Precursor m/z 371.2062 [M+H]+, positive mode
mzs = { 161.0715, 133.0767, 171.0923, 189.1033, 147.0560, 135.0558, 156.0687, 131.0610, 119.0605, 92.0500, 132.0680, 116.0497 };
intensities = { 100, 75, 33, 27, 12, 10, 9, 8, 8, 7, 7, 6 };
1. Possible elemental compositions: C20H29ClF2N2 (+0.5 ppm), C18H25F3N4O (+2.4 ppm), C16H31FO8 (-3.7 ppm), C17H27FN4O4 (-7.3 ppm); 55 CHNOPSFCl formulas within 10 ppm
2. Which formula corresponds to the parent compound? C18H25F3N4O
3. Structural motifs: amide; tertiary amine; pyridine; piperidine; piperazine; trifluoromethyl
4. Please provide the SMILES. C1CCCCN1c1ncccc1C(=O)N1CCN(CC(F)(F)F)C(C)C1
5. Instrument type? Bruker timsTOF Pro 2
6. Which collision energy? 60 eV
7. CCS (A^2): 185.8
